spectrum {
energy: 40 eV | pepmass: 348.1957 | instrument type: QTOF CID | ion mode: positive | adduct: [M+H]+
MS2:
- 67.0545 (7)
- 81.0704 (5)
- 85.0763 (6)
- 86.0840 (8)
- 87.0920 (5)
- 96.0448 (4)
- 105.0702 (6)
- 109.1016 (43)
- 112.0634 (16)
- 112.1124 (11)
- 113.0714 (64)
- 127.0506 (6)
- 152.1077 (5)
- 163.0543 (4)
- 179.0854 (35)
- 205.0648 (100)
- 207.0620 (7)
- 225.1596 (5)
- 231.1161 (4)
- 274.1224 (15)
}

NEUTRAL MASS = 347.1879
CANDIDATE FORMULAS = C15H29N3O4S (+1.6 ppm), C16H25N7S (-2.3 ppm), C17H30ClNO4 (+6.0 ppm), C19H21N7 (+7.4 ppm); 33 CHNOPSFCl formulas within 10 ppm
FORMULA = C15H29N3O4S
SMILES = CCS(=O)(=O)N1CCN(C(=O)NC2CC(C)(C)OC2(C)C)CC1
